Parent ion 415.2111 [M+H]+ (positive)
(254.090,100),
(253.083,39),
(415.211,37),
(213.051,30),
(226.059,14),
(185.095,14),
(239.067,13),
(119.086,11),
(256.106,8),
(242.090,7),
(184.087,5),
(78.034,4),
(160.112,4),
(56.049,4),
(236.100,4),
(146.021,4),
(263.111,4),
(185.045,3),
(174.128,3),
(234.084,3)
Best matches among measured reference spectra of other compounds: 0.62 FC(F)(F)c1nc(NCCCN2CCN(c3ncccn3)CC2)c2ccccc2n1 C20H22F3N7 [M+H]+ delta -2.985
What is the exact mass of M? 414.2031
Deduce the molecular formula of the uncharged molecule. C23H25F3N4
SMILES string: FC(F)(F)c1c(CN2CCC(c3ccccc3)CC2)ccn2c(CC3CC3)nnc12
Instrument: Orbitrap ID-X
Which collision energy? stepped or merged NCE 20/45/60
